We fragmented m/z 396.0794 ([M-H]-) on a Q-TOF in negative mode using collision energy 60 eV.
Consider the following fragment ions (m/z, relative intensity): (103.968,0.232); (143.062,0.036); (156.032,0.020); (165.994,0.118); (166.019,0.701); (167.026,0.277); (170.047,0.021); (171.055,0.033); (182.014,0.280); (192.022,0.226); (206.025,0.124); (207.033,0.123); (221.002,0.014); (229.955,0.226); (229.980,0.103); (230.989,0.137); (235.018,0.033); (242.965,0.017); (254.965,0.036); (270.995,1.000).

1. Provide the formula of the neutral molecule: C17H20ClN3O4S
2. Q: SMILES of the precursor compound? O1c2c(Cl)cc(S(=O)(=O)Nc3nnc(CC4CCCC4)o3)cc2CC1C
3. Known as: 7-chloro-N-[5-(cyclopentylmethyl)-1,3,4-oxadiazol-2-yl]-2-methyl-2,3-dihydro-1-benzofuran-5-sulfonamide
